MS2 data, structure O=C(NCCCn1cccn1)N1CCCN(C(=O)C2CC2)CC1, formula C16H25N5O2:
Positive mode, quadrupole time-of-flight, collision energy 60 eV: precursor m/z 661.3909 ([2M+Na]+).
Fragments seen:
strong (>30%): 342.1902
medium (5-30%): 163.0994
weak (<5%): 191.1200 191.1159
CCS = 251.9
